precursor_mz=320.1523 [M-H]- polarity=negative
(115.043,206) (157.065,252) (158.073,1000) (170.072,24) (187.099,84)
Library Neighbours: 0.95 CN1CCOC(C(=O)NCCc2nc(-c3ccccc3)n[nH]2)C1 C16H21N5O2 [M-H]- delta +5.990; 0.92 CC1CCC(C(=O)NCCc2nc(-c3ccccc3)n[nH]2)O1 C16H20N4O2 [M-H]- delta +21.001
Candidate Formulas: C18H19N5O (+1.9 ppm), C14H27NO5S (-4.4 ppm), C13H25FN3O3P (-6.8 ppm), C12H24ClN5O3 (+8.7 ppm); 26 CHNOPSFCl formulas within 10 ppm
Formula: C18H19N5O
Name: 2-(6-methylpyridin-3-yl)-N-[2-(3-phenyl-1H-1,2,4-triazol-5-yl)ethyl]acetamide
Smiles: c1cc(C)ncc1CC(=O)NCCc1nc(-c2ccccc2)n[nH]1
Instrument: Bruker timsTOF Pro 2
Collision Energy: 60 eV
Ccs: 180.7
